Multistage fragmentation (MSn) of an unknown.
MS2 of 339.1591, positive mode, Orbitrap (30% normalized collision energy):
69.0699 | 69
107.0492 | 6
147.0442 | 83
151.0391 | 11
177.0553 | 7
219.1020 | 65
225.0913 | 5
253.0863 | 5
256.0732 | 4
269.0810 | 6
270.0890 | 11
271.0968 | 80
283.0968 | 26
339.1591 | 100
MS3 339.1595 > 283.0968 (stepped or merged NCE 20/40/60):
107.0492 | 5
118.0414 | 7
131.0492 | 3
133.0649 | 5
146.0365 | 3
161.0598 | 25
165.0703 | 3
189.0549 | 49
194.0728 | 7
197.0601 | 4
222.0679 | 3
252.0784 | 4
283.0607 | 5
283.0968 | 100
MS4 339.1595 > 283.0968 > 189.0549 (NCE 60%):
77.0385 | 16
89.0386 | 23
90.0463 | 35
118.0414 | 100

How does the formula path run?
C21H23O4+ -(C4H8)-> C17H15O4+ -(C6H6O)-> C11H9O3+
Which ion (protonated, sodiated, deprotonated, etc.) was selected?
[M+H]+
What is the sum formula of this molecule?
C21H22O4
Assigned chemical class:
Flavans
Natural-product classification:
Shikimates and Phenylpropanoids; Flavonoids
Which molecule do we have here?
Bavachinin
Output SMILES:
COc1cc2c(cc1CC=C(C)C)C(=O)CC(c1ccc(O)cc1)O2
